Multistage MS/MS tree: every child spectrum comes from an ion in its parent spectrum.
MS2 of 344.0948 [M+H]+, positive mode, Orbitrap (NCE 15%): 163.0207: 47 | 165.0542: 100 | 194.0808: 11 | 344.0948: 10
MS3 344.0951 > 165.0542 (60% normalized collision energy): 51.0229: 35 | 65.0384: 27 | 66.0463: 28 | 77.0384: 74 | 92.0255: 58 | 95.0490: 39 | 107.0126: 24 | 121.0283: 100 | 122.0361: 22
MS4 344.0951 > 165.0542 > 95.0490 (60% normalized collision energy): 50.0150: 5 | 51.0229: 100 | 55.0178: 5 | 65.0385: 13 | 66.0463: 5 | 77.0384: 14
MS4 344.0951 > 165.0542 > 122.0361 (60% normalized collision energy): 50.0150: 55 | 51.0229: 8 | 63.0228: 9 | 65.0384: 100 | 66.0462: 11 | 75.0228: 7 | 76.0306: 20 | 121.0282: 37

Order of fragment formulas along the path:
C18H18NO4S+ -(C9H9NOS)-> C9H9O3+ -(C3H2O2)-> C6H7O+
C18H18NO4S+ -(C9H9NOS)-> C9H9O3+ -(C2H3O)-> C7H6O2+
Which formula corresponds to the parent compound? C18H17NO4S
Connectivity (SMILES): COc1cccc(C(=O)NCc2cc(-c3ccoc3)cs2)c1OC
